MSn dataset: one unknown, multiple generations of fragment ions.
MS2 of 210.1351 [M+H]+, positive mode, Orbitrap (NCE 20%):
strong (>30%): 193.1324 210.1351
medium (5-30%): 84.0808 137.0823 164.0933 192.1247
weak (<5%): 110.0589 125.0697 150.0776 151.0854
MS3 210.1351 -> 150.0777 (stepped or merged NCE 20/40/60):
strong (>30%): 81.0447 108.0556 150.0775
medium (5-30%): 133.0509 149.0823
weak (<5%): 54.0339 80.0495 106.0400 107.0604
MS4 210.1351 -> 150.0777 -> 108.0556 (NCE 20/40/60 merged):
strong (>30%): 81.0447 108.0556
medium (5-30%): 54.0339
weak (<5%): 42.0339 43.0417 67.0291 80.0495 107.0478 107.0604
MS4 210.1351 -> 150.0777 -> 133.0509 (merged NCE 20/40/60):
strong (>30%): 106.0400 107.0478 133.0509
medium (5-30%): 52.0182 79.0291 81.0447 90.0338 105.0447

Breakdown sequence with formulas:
C9H16N5O+ -(C3H8O)-> C6H8N5+ -(CH2N2)-> C5H6N3+
C9H16N5O+ -(C3H8O)-> C6H8N5+ -(H3N)-> C6H5N4+
{"formula": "C9H15N5O", "smiles": "N=c1nc(N2CCCCC2)cc(N)n1O", "name": "minoxidil"}
